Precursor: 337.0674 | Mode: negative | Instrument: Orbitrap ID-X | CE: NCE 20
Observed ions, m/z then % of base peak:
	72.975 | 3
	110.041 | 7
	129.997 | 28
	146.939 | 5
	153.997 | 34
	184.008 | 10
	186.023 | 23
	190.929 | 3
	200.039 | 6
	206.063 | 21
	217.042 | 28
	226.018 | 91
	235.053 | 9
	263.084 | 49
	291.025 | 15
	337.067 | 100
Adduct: [M-H]-
Neutral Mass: 338.0737
Precursor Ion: C15H14FN2O4S-
Fragments: 263.084 C13H12FN2O3-, 226.018 C9H8NO4S-, 153.997 C6H4NO2S-
Formula: C15H15FN2O4S
Rdbe: 9
Groups: ester; amide; lactam; thioether; benzene ring; aryl fluoride
Smiles: Fc1cccc(NC(=O)CN2C(=O)CSC2=CC(=O)OCC)c1
